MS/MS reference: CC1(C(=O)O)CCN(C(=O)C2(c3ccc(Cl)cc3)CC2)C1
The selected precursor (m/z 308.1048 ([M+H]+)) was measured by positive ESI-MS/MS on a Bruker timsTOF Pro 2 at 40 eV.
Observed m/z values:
84.0813 = 0.08 <C5H10N+>; 115.0549 = 0.67 <C9H7+>; 116.0628 = 0.81 <C9H8+>; 125.0160 = 0.04 <C7H6Cl+>; 149.0163 = 0.03 <C9H6Cl+>; 151.0317 = 1.00 <C9H8Cl+>; 234.1049 = 0.03 <C14H17ClN+>; 280.1106 = 0.14 <C15H19ClNO2+>
CCS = 170.0
